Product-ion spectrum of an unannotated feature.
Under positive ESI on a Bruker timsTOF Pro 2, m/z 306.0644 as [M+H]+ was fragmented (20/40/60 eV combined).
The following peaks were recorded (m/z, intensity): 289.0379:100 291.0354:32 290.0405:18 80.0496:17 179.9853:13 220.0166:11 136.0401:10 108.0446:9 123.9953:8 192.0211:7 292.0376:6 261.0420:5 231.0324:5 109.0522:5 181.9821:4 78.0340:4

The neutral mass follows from [M+H]+ as 306.0644 - 1.0073 = 305.0571 Da.
Mass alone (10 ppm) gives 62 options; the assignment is C14H12ClN3O3, error +1.3 ppm, RDBE 10.
The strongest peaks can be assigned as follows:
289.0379 C14H10ClN2O3+, loss of ammonia (H3N)
261.0420 C13H10ClN2O2+, loss of formamide (or NH3 + CO) (CH3NO)
179.9853 C8H3ClNO2+, loss of C6H10N2O
136.0401 C7H6NO2+, loss of C7H7ClN2O
123.9953 C6H3ClN+, loss of C8H10N2O3
108.0446 C6H6NO+, loss of C8H7ClN2O2
80.0496 C5H6N+, loss of C9H7ClN2O3
The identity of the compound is Cn1ccc(C(=O)Nc2cc(Cl)ccc2C(N)=O)cc1=O, formula C14H12ClN3O3.
